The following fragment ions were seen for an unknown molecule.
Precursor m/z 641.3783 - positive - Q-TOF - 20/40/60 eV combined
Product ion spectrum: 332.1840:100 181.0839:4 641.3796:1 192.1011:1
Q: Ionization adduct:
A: [2M+Na]+
Q: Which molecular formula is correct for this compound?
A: C17H27NO4
Q: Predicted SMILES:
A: CC1CCC(CCC(=O)N2C(C(=O)O)CC3CCCCC32)O1
